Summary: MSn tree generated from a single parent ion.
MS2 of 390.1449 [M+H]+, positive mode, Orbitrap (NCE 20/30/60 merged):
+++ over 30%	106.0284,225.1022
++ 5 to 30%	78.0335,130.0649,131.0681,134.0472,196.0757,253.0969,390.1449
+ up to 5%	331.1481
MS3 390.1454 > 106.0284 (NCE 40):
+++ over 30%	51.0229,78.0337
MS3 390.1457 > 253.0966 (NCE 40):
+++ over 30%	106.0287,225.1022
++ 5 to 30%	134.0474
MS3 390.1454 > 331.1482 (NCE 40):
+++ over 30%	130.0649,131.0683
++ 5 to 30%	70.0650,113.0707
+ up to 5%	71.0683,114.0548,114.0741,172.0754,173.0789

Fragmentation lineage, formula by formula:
C22H20N3O4+ -(C16H16N2O3)-> C6H4NO+
C22H20N3O4+ -(C7H7NO2)-> C15H13N2O2+
{"formula": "C22H19N3O4", "smiles": "c1(CC(NC(=O)c2cccnc2)C(=O)Nc2ccc3c(c2)OCO3)ccccc1"}
